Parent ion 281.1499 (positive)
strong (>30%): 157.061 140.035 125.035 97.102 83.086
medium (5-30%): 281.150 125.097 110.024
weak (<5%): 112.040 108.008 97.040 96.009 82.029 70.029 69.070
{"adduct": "[M+H]+", "candidate_formulas": "C14H20N2O4 (+1.1 ppm), C12H25O5P (-4.8 ppm), C14H23ClF2O (+7.4 ppm); 18 CHNOPSFCl formulas within 10 ppm", "formula": "C14H20N2O4", "fragments": "157.061 C6H9N2O3+, 140.035 C6H6NO3+, 125.035 C5H5N2O2+", "rdbe": "6", "smiles": "COC(=O)c1ncoc1CNC(=O)CC1(C)CCCC1", "name": "methyl 5-{[2-(1-methylcyclopentyl)acetamido]methyl}-1,3-oxazole-4-carboxylate", "instrument": "Bruker timsTOF Pro 2", "collision_energy": "20/40/60 eV combined", "ccs": "165.1"}
